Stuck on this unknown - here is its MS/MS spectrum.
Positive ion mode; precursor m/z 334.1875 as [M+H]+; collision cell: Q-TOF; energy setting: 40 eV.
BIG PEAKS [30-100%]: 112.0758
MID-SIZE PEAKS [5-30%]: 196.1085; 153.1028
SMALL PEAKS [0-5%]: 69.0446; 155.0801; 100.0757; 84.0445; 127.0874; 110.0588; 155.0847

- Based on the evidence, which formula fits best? C16H23N5O3
- Identify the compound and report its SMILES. Cc1noc(C2C(C)OCCN2Cc2nc(C3CCCC3)no2)n1
- Putative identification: (2R,3S)-4-[(3-cyclopentyl-1,2,4-oxadiazol-5-yl)methyl]-2-methyl-3-(3-methyl-1,2,4-oxadiazol-5-yl)morpholine
